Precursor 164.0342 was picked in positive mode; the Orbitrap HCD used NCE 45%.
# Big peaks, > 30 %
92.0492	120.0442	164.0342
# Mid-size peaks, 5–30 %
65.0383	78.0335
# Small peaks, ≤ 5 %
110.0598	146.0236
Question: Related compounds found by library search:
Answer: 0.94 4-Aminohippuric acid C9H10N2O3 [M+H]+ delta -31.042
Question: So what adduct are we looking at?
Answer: [M+H]+
Question: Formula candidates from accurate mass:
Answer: C8H5NO3 (-0.1 ppm), C6H7F2NS (+1.2 ppm)
Question: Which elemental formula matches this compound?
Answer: C8H5NO3
Question: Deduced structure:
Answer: O=C(O)c1cc2cnccc2o1
Question: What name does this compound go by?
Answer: Furo[3,2-c]pyridine-2-carboxylic acid
